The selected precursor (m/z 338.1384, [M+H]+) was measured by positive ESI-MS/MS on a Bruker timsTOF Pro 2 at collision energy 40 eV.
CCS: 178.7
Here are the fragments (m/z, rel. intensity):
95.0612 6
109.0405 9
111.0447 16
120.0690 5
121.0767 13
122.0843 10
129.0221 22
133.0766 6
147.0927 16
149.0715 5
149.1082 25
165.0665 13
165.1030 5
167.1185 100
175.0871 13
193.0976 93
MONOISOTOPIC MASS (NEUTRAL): 337.1306. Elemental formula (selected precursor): C15H21ClN5O2+. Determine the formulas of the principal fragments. 193.0976 C10H13N2O2+, 175.0871 C10H11N2O+, 167.1185 C9H15N2O+, 165.0665 C8H9N2O2+, 149.1082 C9H13N2+, 129.0221 C5H6ClN2+, 121.0767 C7H9N2+, 111.0447 C6H7O2+. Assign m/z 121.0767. C7H9N2+. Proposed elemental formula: C15H20ClN5O2. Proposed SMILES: Cn1cc(Cl)c(CNC(=O)C2CCCOC2c2nccn2C)n1.
